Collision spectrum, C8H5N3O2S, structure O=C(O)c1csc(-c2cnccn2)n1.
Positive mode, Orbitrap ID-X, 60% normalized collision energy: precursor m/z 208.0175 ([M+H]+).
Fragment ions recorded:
# m/z,height [%],assignment
52.0179,11,
56.9791,100,
97.0393,45,
123.0007,28,
135.0008,23,
162.0117,16,C7H4N3S+
208.0173,8,C8H6N3O2S+
